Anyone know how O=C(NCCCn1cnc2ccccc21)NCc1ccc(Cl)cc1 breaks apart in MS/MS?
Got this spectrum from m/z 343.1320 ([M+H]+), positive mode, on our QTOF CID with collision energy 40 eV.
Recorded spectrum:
    225.079|29
    202.098|6
    189.103|6
    154.087|2
    132.045|4
    126.092|7
    125.016|100
    119.061|4
    98.097|3
Collision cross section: 175.6
